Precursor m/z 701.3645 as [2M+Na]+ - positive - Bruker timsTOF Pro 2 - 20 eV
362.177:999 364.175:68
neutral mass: 339.1868
formula: C18H29NO3S
fragments: 362.177 C18H29NNaO3S+
